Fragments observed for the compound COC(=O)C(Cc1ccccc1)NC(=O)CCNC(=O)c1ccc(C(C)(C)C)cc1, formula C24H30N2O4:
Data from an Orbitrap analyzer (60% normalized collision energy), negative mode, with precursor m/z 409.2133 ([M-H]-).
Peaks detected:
41.998=100 (CNO-)
81.021=17 (C4H3NO-)
91.054=5 (C7H7-)
96.008=5 (C4H2NO2-)
109.016=4 (C5H3NO2-)
116.050=21 (C8H6N-)
117.070=30 (C9H9-)
118.065=54 (C8H8N-)
144.081=47 (C10H10N-)
176.107=37 (C11H14NO-)
188.070=12 (C11H10NO2-)
200.070=6 (C12H10NO2-)
